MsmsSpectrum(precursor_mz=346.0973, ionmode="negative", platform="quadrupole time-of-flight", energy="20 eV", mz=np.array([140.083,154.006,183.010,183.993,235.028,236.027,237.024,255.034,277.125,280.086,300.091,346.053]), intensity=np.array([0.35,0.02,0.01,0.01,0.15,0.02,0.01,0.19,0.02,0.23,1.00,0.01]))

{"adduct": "[M+HCOO]-", "candidate_formulas": "C12H17FN3O3P (-0.2 ppm), C13H17ClFN3O2 (-0.8 ppm), C9H15F4N5S (+2.2 ppm), C8H20ClN5O3S (+5.2 ppm), C9H12F5N5O (+9.6 ppm); 36 CHNOPSFCl formulas within 10 ppm", "formula": "C13H17ClFN3O2", "groups": "amide, urea, benzene ring, aryl fluoride, aryl chloride", "smiles": "CC(NC(=O)NCc1ccc(Cl)cc1F)C(=O)N(C)C"}
